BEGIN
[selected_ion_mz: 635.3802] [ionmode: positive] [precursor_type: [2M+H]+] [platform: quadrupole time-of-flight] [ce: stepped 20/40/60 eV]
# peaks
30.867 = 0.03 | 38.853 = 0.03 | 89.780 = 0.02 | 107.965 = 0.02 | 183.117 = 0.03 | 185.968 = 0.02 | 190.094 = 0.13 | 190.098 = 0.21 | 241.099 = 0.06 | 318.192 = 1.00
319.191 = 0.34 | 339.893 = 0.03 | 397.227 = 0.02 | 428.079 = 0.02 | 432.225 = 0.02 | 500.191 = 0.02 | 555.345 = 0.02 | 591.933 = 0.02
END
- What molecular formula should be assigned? C16H23N5O2
- RDB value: 8
- Identified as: N1-[6-(pyrrolidin-1-yl)pyridin-3-yl]piperidine-1,4-dicarboxamide
- Molecular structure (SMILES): NC(=O)C1CCN(C(=O)Nc2ccc(N3CCCC3)nc2)CC1
